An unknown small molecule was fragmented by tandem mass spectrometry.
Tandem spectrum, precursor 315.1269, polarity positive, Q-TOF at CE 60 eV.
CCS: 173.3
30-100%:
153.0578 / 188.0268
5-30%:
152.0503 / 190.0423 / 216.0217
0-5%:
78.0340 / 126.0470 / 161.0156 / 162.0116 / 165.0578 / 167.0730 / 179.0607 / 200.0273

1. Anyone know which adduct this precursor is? [M+H]+
2. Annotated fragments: 190.0423 C11H9ClN+, 188.0268 C11H7ClN+, 153.0578 C11H7N+
3. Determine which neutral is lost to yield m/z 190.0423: C7H11NO
4. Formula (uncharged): C18H19ClN2O
5. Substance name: 2-[4-chloro-3-(2-methylpiperidine-1-carbonyl)phenyl]pyridine
6. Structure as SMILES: CC1CCCCN1C(=O)c1cc(-c2ccccn2)ccc1Cl
